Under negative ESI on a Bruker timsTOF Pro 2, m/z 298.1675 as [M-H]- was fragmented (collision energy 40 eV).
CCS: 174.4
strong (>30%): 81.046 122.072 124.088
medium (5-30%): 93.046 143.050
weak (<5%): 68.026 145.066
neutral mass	299.1746
formula	C16H21N5O
smiles	Cc1ccccc1CCC(=O)NC1CNCC1n1ccnn1
